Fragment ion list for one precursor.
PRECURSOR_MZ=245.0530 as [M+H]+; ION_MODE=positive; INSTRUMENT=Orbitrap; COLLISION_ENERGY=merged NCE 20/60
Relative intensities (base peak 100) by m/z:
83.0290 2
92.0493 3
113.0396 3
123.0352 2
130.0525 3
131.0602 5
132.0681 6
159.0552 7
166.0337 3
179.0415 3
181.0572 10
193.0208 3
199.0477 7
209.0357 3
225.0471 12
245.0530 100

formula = C10H7F3N2O2
smiles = Cn1c(C(F)(F)F)nc2cc(C(=O)O)ccc21
